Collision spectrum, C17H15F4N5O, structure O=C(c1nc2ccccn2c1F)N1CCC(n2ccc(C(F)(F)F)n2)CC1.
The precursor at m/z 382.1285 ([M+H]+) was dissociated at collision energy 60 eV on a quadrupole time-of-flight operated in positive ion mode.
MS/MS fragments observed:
<peaks>
'163.0312': 1000 C8H4FN2O+
'135.0360': 779
'108.0254': 85
'83.0302': 49
'90.0349': 33
'181.0415': 26 C11H5N2O+
</peaks>
